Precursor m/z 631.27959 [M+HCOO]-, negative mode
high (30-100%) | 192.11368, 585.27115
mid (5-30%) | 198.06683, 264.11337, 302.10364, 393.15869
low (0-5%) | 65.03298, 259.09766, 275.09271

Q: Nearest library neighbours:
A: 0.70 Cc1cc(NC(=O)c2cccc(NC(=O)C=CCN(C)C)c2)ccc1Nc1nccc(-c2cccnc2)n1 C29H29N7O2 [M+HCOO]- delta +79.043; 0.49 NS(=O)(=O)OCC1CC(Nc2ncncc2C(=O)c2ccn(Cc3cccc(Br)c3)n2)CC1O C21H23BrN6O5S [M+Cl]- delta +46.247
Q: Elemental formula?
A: C34H34N8O2
Q: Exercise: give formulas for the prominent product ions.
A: 585.27115 C34H33N8O2-; 302.10364 C17H12N5O-; 275.09271 C16H11N4O-; 264.11337 C16H14N3O-; 192.11368 C10H14N3O-
Q: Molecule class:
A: Benzene and substituted derivatives / Anilides
Q: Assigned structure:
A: Cc1ccc(NC(=O)c2ccc(CN(CCN(C)C)C(=O)c3cccnc3)cc2)cc1Nc1nccc(-c2cccnc2)n1
Q: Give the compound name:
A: PDGFRalpha kinase inhibitor 1
Q: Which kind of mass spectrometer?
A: Orbitrap ID-X
Q: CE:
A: merged NCE 20/60
